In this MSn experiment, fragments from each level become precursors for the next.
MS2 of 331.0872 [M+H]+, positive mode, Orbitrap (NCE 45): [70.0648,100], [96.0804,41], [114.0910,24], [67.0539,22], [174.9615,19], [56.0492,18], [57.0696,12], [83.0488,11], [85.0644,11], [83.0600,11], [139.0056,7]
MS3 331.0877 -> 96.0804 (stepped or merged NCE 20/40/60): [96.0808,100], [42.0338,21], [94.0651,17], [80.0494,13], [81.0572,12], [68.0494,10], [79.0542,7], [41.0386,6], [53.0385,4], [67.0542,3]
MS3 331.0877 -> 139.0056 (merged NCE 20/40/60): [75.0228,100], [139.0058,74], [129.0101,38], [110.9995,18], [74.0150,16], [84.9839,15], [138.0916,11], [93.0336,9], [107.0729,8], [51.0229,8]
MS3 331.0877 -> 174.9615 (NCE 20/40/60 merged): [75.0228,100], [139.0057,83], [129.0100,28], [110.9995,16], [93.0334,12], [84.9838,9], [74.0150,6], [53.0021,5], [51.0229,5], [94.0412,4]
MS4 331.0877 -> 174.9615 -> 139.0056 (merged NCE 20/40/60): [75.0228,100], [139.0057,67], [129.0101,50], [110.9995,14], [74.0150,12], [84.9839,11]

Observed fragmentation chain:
C14H20ClN2O3S+ -(C8H10ClNO3S)-> C6H10N+
C14H20ClN2O3S+ -(C8H16N2O)-> C6H4ClO2S+
1. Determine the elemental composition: C14H19ClN2O3S
2. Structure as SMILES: O=S(=O)(NC1CN(C2CCOCC2)C1)c1ccccc1Cl
